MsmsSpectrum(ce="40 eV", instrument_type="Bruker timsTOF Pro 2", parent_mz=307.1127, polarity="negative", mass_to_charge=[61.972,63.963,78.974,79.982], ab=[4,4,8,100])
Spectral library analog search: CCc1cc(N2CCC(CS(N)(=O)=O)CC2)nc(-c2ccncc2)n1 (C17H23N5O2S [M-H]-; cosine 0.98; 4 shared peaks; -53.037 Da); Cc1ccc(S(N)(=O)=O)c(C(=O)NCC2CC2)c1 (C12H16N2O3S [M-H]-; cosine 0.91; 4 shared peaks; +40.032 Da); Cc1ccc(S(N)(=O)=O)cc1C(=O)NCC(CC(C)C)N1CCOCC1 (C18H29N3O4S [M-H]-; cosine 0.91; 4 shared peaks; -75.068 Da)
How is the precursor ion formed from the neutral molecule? [M-H]-
What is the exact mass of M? 308.1195
Formula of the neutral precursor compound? C15H20N2O3S
Precursor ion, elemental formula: C15H19N2O3S-
Main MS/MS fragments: 79.982 H2NO2S-; 78.974 HNO2S-; 61.972 NOS-
Which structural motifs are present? amide; sulfonamide; benzene ring; pyrrolidine
Which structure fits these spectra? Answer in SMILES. Cc1cccc(C2(C(=O)N3CCC(S(N)(=O)=O)C3)CC2)c1
